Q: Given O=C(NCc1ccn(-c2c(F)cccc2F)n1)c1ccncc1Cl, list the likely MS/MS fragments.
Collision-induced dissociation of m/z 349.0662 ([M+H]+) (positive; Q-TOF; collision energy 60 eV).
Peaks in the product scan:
78.034 <19>, 91.054 <21>, 113.020 <15>, 114.011 <28>, 120.025 <34>, 126.032 <17>, 140.031 <98>, 148.031 <15>, 153.039 <100>, 166.047 <31>, 173.051 <17>, 193.057 <51>
Ion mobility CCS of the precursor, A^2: 175.6
